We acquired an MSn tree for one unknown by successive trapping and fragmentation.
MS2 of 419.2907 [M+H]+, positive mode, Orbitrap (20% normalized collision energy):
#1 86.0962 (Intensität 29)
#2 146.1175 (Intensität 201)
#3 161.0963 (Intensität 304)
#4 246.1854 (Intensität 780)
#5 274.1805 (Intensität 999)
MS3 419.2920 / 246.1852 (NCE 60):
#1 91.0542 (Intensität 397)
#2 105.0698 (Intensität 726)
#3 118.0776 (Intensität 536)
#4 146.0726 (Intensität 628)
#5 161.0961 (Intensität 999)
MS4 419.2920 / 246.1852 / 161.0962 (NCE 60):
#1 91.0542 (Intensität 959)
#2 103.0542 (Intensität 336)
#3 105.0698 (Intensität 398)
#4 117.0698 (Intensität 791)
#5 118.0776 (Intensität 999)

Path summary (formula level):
C24H39N2O4+, minus C8H15NO3 gives C16H24NO+, minus C5H11N gives C11H13O+
Question: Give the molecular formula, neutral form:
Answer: C24H38N2O4
Question: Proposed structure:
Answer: COC(=O)C(CC(C)C)NC(=O)C(CC(C)C)NC(=O)c1ccc(C(C)(C)C)cc1
